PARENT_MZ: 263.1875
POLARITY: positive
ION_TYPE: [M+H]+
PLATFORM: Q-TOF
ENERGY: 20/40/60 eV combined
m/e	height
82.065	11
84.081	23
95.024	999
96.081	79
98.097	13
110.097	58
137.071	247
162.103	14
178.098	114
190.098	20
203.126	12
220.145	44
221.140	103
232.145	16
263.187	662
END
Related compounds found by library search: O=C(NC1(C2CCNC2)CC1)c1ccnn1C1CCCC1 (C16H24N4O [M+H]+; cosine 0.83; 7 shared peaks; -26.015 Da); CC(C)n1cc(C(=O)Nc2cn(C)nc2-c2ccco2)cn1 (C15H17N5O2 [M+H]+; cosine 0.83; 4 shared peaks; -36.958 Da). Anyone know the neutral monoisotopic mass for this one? 262.1794. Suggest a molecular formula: C14H22N4O. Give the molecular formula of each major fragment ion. 221.140 C11H17N4O+; 178.098 C9H12N3O+; 137.071 C7H9N2O+; 96.081 C6H10N+; 95.024 C4H3N2O+. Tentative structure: CC(C)n1nccc1C(=O)N1CCC2(CN(C)C2)C1.
